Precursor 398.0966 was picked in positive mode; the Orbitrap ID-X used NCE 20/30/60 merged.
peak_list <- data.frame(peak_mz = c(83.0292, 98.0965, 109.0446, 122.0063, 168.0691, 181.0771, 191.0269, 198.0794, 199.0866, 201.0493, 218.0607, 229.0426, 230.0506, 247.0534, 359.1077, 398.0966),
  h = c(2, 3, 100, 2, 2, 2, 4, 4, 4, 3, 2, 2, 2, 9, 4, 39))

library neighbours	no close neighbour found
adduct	[M+H]+
formula	C20H16FN3O3S
fragments	247.0534 C12H11N2O2S+; 109.0446 C7H6F+
diagnostic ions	109.0446 = fluorobenzyl
rdbe	14
smiles	c1(F)ccccc1CN1C(=O)N(c2ccc(C)cc2)c2ncccc2S1(=O)=O
name	2-(2-FLUOROBENZYL)-4-(4-METHYLPHENYL)-2H-PYRIDO[2,3-E][1,2,4]THIADIAZIN-3(4H)-ONE 1,1-DIOXIDE
